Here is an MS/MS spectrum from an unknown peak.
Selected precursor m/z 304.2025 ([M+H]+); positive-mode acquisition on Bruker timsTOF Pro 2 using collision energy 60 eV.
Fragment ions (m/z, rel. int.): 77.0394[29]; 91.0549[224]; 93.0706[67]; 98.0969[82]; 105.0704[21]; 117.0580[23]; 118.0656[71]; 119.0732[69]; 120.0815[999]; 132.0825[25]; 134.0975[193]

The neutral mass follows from [M+H]+ as 304.2025 - 1.0073 = 303.1952 Da.
Candidates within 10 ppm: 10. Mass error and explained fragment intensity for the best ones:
C10H25N9S -0.5 ppm, 93%
C17H25N3O2 +1.8 ppm, 99%
C14H26FN3O3 -2.0 ppm, 10%
C10H22FN9O +6.9 ppm, 96%
C15H24F3N3 +9.9 ppm, 93%
Result: C17H25N3O2 explains the most MS/MS signal at +1.8 ppm, RDBE 7.
Proposed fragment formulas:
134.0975 C9H12N+, loss of C8H14N2O2
120.0815 C8H10N+, loss of C9H16N2O2
119.0732 C8H9N+, loss of C9H17N2O2
118.0656 C8H8N+, loss of C9H18N2O2
98.0969 C6H12N+, loss of C11H14N2O2
93.0706 C7H9+, loss of C10H17N3O2
91.0549 C7H7+, loss of C10H19N3O2
Which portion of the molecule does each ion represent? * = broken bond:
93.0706 *c1cccc(C)c1
91.0549 *c1cccc(C)c1
Confirmed: Cc1cccc(N(CCC(N)=O)CC(=O)NC2CCCC2)c1 (C17H25N3O2).
